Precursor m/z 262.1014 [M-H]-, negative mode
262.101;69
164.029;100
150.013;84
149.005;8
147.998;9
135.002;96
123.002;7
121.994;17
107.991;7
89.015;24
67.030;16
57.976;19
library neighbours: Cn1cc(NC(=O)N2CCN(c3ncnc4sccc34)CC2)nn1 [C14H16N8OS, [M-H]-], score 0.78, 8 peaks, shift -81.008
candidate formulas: C12H19ClFNO2 (-0.6 ppm), C10H15F2N3O3 (+2.0 ppm), C13H17N3OS (-2.1 ppm), C8H17F4N3S (+2.8 ppm), C15H18ClNO (+3.7 ppm); 8 CHNOPSFCl formulas within 5 ppm
formula: C13H17N3OS
precursor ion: C13H16N3OS-
fragments: 164.029 C7H6N3S-; 150.013 C6H4N3S-; 135.002 C6H3N2S-
smiles: OC1(CNc2ncnc3sccc23)CCCCC1
instrument: Orbitrap ID-X, MSn scans merged into one pseudo-MS2
collision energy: merged NCE 20/40/45/60
